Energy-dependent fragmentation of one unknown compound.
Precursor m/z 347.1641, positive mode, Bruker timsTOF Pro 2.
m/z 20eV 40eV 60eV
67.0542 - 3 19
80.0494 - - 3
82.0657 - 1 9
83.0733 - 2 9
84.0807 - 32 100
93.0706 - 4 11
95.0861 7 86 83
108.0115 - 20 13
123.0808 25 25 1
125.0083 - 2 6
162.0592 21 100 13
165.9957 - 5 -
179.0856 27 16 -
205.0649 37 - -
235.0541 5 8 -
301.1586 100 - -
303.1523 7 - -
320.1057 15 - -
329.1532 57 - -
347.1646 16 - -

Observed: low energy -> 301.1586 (C14H25N2O3S+) base peak; high energy -> 84.0807 (C5H10N+) base peak.
What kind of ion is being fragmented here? [M+H]+. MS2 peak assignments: 329.1532 C15H25N2O4S+, 301.1586 C14H25N2O3S+, 162.0592 C6H12NO2S+, 123.0808 C8H11O+, 108.0115 C2H6NO2S+, 95.0861 C7H11+, 93.0706 C7H9+, 84.0807 C5H10N+. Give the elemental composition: C15H26N2O5S. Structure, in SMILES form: CS(=O)(=O)N1CCC(NC(=O)C2(C(=O)O)CCCCCC2)CC1.
